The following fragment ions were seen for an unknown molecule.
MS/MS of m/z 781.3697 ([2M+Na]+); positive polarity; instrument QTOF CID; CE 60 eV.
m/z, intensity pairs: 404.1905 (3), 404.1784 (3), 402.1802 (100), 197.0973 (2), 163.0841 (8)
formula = C22H25N3O3
smiles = COc1ccccc1C(NC(=O)N1CCN(C2CC2)C(=O)C1)c1ccccc1
